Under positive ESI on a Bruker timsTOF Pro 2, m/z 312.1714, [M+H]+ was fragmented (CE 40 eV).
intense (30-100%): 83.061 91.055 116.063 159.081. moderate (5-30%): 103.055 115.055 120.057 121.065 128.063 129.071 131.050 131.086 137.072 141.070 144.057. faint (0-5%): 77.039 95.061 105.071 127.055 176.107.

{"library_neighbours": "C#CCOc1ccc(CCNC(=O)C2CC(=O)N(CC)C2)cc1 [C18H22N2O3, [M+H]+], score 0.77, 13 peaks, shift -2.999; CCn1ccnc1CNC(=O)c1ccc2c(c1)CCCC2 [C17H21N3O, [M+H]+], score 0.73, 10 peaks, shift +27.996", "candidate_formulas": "C18H21N3O2 (+2.4 ppm), C17H26ClNO2 (-3.5 ppm), C15H25ClF3N (+4.4 ppm); 24 CHNOPSFCl formulas within 10 ppm", "formula": "C18H21N3O2", "fragments": "159.081 C11H11O+; 137.072 C7H9N2O+; 116.063 C9H8+; 91.055 C7H7+; 83.061 C4H7N2+", "name": "3-(4-methyl-1H-pyrazol-1-yl)-N-{2-[4-(prop-2-yn-1-yloxy)phenyl]ethyl}propanamide", "smiles": "C#CCOc1ccc(CCNC(=O)CCn2cc(C)cn2)cc1"}
